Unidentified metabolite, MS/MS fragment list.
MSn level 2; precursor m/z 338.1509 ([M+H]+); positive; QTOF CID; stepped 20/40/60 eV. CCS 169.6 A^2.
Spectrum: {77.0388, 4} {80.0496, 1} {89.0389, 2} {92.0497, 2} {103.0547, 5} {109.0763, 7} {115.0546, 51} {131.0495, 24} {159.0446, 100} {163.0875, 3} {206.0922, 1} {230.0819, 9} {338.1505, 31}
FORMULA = C19H19N3O3
SMILES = O=C(CCNC(=O)C1=Cc2ccccc2OC1)NCc1ccncc1
NAME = 3-[(2H-chromen-3-yl)formamido]-N-[(pyridin-4-yl)methyl]propanamide
